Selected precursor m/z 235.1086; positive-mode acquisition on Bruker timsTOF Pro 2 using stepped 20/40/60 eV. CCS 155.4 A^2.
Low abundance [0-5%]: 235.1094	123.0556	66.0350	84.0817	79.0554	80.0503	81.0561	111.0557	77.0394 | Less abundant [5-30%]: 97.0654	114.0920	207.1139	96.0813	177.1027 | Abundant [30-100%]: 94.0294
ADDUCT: [M+H-H2O]+
FORMULA: C12H16N2O4
SMILES: O=C(NCC1(C(=O)O)CCOCC1)c1ccc[nH]1
NAME: 4-{[(1H-pyrrol-2-yl)formamido]methyl}oxane-4-carboxylic acid
